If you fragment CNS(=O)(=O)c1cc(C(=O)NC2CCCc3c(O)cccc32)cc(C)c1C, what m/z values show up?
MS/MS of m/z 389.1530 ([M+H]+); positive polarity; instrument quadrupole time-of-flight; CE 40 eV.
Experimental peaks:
strong (>30%): 147.0809 [C10H11O+] 148.0781
medium (5-30%): 91.0548 [C7H7+] 107.0500 [C7H7O+] 119.0863 [C9H11+] 131.0498 [C9H7O+]
weak (<5%): 93.0703 [C7H9+] 120.0814 [C8H10N+] 243.0803
Ion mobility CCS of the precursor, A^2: 199.1
